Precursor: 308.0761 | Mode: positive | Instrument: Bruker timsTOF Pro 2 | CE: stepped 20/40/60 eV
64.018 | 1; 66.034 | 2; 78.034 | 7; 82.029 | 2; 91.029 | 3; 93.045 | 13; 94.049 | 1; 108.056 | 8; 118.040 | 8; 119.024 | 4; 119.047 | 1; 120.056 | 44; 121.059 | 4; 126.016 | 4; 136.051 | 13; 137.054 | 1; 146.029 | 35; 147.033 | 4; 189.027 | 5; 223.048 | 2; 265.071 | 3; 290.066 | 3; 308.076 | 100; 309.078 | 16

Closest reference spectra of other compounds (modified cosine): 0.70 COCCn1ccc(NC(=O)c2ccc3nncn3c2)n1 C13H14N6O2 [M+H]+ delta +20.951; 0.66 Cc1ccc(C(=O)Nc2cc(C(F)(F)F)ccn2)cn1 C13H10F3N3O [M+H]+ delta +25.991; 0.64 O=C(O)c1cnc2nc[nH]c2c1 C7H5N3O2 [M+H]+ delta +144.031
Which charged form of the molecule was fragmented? [M+H]+
Q: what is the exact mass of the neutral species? 307.0681
Formula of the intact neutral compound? C13H8F3N5O
Putative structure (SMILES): O=C(Nc1cc(C(F)(F)F)ccn1)c1ccc2nncn2c1
